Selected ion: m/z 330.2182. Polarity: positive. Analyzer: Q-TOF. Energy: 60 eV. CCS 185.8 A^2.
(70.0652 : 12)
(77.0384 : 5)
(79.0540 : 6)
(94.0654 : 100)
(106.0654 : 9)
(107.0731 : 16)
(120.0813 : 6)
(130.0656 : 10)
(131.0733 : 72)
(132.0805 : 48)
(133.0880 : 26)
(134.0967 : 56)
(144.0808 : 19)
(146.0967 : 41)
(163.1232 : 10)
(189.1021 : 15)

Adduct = [M+H]+
Candidate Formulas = C19H27N3O2 (+1.8 ppm), C14H28ClN7 (+4.4 ppm), C16H31N3O2S (-8.4 ppm), C16H28F5N (-9.9 ppm); 20 CHNOPSFCl formulas within 10 ppm
Formula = C19H27N3O2
Diagnostic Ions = 70.0652 = pyrrolinium (proline/pyrrolidine immonium)
Name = N-(2-cyclopropyloxan-4-yl)-2-(6-methylpyridin-2-yl)pyrrolidine-1-carboxamide
Smiles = Cc1cccc(C2CCCN2C(=O)NC2CCOC(C3CC3)C2)n1
